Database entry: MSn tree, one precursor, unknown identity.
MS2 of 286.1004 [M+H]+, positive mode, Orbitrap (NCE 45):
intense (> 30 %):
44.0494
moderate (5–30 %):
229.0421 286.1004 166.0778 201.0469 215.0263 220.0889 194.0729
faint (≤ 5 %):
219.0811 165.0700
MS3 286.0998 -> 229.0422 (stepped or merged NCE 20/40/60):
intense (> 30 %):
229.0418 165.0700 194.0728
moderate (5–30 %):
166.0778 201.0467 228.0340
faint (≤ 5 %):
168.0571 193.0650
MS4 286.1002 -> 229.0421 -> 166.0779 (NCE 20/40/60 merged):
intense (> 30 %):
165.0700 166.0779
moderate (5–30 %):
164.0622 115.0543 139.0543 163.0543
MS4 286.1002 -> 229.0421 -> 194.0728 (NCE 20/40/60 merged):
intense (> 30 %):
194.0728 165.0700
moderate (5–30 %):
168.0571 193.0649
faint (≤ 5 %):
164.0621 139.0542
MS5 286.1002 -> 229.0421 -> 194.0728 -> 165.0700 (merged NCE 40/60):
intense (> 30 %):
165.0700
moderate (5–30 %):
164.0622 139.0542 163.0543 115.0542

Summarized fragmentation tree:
C17H17ClNO+ -(C3H7N)-> C14H10ClO+ -(CClO)-> C13H10+
C17H17ClNO+ -(C3H7N)-> C14H10ClO+ -(Cl)-> C14H10O+ -(CHO)-> C13H9+
1. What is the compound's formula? C17H16ClNO
2. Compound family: Dibenzoxepines
3. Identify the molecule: Asenapine
4. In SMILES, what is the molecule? CN1CC2c3ccccc3Oc3ccc(Cl)cc3C2C1
